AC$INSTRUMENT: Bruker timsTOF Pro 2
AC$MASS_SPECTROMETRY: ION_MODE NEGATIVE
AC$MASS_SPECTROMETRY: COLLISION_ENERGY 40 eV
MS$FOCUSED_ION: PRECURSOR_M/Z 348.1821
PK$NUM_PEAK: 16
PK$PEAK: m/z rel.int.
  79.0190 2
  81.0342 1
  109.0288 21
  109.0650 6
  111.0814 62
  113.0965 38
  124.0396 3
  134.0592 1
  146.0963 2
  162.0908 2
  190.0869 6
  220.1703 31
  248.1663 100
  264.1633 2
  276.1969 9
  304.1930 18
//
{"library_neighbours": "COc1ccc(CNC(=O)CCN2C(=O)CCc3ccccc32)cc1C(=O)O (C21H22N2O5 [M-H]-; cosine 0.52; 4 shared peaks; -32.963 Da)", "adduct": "[M-H]-", "candidate_formulas": "C12H27N7O3S (-0.7 ppm), C19H27NO5 (+1.3 ppm), C20H23N5O (-2.5 ppm), C13H28N5O4P (+4.3 ppm), C17H26F3NO3 (+8.3 ppm); 30 CHNOPSFCl formulas within 10 ppm", "formula": "C19H27NO5", "fragments": "248.1663 C15H22NO2-, 113.0965 C7H13O-, 111.0814 C7H11O-", "smiles": "Cc1cc(C(=O)N2CCC(OC3CCC(C)CC3)CC2)oc1C(=O)O"}
